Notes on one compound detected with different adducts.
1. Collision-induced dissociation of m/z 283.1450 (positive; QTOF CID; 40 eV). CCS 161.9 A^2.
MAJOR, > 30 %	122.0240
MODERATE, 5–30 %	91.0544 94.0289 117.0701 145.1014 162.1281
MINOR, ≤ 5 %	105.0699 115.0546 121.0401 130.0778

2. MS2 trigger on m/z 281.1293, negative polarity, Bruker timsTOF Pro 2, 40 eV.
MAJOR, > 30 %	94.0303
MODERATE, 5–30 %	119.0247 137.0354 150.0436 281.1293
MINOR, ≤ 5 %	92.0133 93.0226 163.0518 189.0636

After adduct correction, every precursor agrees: 282.1377 from 283.1450 as [M+H]+, 282.1366 from 281.1293 as [M-H]-.
formula: C17H18N2O2
fragments: from the [M+H]+ precursor, 145.1014 C11H13+; 122.0240 C6H4NO2+; 117.0701 C9H9+; 94.0289 C5H4NO+; 91.0544 C7H7+
smiles: O=C(c1cccnc1O)N1CCCC1Cc1ccccc1
